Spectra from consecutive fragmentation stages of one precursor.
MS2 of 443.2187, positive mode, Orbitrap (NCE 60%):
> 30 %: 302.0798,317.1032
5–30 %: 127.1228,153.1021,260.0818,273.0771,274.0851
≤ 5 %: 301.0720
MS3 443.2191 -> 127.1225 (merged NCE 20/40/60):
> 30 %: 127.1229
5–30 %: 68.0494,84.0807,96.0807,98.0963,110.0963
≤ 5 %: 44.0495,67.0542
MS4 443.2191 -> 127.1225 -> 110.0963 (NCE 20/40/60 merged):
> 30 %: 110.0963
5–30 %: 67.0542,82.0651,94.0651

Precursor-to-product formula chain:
C25H27N6O2+ -(C18H12N4O2)-> C7H15N2+ -(H3N)-> C7H12N+
Adduct: [M+H]+
Formula: C25H26N6O2
Name: Theliatinib
Smiles: C#Cc1cccc(Nc2ncnc3cc(OC)c(NC(=O)N4CC5CCN(C)C5C4)cc23)c1
